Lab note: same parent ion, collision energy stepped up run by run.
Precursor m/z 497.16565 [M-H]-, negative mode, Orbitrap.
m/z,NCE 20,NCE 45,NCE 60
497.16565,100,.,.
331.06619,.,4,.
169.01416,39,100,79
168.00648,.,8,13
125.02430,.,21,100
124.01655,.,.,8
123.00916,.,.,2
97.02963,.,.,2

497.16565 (C23H29O12-) rules the low-energy spectrum, and 125.02430 (C6H5O3-) rules the high-energy one.
FRAGMENTS: 169.01416 C7H5O5-, 168.00648 C7H4O5-, 125.02430 C6H5O3-
FORMULA: C23H30O12
SMILES: C1CC(C(=O)OCC2OC(Oc3cc(C(=O)O)cc(O)c3O)C(O)C(O)C2O)=CCC1C(C)(C)O
NAME: cypellocarpin A
